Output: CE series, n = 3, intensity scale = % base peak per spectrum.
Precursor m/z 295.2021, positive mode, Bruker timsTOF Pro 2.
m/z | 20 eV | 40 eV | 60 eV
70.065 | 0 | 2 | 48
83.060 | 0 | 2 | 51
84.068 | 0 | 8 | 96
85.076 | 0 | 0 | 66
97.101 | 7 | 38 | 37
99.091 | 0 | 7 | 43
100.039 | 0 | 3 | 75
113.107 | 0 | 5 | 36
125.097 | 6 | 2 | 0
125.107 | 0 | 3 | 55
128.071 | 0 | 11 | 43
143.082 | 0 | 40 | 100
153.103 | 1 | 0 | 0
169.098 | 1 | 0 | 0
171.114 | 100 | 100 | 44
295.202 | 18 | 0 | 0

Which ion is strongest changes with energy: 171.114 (C8H15N2O2+) at the low end, 143.082 (C6H11N2O2+) at the high end.
1. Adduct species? [M+H]+
2. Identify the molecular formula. C16H26N2O3
3. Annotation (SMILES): O=C1OCCC1N1CCN(C(=O)CC2CCCCC2)CC1
4. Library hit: 3-[4-(2-cyclohexylacetyl)piperazin-1-yl]oxolan-2-one
